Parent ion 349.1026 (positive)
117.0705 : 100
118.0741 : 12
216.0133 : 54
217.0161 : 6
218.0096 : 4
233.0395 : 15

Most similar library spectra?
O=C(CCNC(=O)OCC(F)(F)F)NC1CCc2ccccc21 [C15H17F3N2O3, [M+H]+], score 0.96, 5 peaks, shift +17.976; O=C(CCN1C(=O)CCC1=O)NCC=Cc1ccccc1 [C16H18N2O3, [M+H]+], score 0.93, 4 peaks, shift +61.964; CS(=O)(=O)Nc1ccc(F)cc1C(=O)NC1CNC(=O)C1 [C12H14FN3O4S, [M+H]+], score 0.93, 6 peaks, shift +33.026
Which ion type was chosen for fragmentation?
[M+H]+
Empirical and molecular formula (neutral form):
C17H17FN2O3S
In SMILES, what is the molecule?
CS(=O)(=O)Nc1ccc(F)cc1C(=O)NC1CCc2ccccc21
MS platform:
Bruker timsTOF Pro 2
Energy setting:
20 eV
CCS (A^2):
179.5
